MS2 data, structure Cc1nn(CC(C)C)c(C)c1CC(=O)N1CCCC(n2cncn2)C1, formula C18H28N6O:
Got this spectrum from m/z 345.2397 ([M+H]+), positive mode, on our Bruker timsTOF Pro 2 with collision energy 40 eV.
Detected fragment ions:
[84.0810, 36]
[109.0765, 37]
[137.0716, 6]
[165.1395, 100]
[193.1346, 27]
[220.1444, 3]
[276.2092, 2]
